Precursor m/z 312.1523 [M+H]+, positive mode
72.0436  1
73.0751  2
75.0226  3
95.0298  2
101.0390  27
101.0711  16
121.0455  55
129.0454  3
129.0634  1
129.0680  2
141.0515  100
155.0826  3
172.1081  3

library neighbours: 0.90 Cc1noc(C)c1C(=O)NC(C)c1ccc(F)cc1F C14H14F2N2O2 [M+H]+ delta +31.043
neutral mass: 311.1445
formula: C15H19F2N3O2
smiles: CC(c1cc(F)ccc1F)N(C)CC(=O)N1CCNC(=O)C1
instrument: Bruker timsTOF Pro 2
collision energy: 40 eV
ccs: 169.1
